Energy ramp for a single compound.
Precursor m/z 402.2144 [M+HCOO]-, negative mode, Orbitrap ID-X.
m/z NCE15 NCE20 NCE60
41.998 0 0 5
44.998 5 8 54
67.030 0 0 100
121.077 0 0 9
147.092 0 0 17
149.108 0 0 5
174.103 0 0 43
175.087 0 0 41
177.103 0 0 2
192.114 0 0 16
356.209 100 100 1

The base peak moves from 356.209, C19H26N5O2-, at the lowest energy to 67.030, C3H3N2-, at the highest.
Question: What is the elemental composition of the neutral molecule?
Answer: C19H27N5O2
Question: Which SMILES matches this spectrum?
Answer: O=C(CCc1n[nH]c2c1CCCC2)NC1CC(Cn2cccn2)CC1O
